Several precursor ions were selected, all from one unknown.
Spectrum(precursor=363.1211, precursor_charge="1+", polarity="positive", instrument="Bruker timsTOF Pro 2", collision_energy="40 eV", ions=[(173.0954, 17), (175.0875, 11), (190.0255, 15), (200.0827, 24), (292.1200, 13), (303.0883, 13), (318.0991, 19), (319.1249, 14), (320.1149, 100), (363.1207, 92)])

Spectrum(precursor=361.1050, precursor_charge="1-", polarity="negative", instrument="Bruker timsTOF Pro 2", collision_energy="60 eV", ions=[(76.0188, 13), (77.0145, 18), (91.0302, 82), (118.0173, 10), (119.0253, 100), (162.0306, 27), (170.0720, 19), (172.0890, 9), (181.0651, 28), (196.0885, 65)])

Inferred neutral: 362.1138 from 363.1211 as [M+H]+; 362.1123 from 361.1050 as [M-H]-
Formula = C18H14N6O3
Fragments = from the [M+H]+ precursor, 200.0827 C11H10N3O+; 190.0255 C8H4N3O3+
Smiles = Cn1ccnc1-c1cccc(NC(=O)c2cnc3[nH]c(=O)[nH]c(=O)c3c2)c1
